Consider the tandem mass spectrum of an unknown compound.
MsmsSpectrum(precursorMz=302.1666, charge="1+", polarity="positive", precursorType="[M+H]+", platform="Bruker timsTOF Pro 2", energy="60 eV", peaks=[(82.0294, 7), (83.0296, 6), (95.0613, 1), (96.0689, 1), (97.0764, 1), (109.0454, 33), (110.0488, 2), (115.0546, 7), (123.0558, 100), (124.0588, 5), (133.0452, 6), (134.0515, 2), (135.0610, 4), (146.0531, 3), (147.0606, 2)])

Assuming [M+H]+, what neutral mass results? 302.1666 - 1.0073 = 301.1593 Da.
Neutral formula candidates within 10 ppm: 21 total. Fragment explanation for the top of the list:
C17H20FN3O +0.9 ppm, 93%
C14H21F2N3O2 -2.9 ppm, 88%
C9H19N9O3 -5.9 ppm, 61%
C12H23N5O2S +6.9 ppm, 61%
Since C17H20FN3O explains more fragment intensity than any rival, it was chosen (+0.9 ppm, RDBE 9).
Reading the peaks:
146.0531 C10H7F+, loss of C7H14N3O
135.0610 C9H8F+, loss of C8H13N3O
133.0452 C9H6F+, loss of C8H15N3O
123.0558 C6H7N2O+, loss of C11H14FN
115.0546 C9H7+, loss of C8H14FN3O
109.0454 C7H6F+, loss of C10H15N3O; fluorobenzyl
82.0294 C4H4NO+, loss of C13H17FN2
Q: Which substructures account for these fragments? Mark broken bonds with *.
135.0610 *CC(*)Cc1cccc(F)c1
133.0452 *CC(*)Cc1cccc(F)c1
123.0558 *C(=O)c1cnn(C)c1C
109.0454 *Cc1cccc(F)c1
Thus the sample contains 4-{2-[(3-fluorophenyl)methyl]pyrrolidine-1-carbonyl}-1,5-dimethyl-1H-pyrazole (C17H20FN3O), drawn as Cc1c(C(=O)N2CCCC2Cc2cccc(F)c2)cnn1C.
